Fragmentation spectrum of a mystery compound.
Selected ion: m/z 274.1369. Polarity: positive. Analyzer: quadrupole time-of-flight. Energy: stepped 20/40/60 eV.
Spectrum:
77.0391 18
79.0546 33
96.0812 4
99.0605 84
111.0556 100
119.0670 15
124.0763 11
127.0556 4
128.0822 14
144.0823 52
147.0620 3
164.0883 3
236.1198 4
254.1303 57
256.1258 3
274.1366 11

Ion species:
[M+H]+
Formula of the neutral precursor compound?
C12H17F2N3O2
Compound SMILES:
Cc1noc(CCNC(=O)C2CCC(F)(F)CC2)n1
